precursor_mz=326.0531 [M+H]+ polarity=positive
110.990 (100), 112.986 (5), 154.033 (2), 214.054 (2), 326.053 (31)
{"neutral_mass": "325.0452", "candidate_formulas": "C14H13ClFN3OS (+2.0 ppm), C14H7N5O5 (+3.4 ppm), C11H9ClFN7O2 (-9.9 ppm); 83 CHNOPSFCl formulas within 10 ppm", "formula": "C14H13ClFN3OS", "fragments": "110.990 C5H3OS+", "rdbe": "9", "smiles": "O=C(c1ccsc1)N1CCN(c2ncc(Cl)cc2F)CC1", "instrument": "Bruker timsTOF Pro 2", "collision_energy": "20 eV", "ccs": "168.3"}
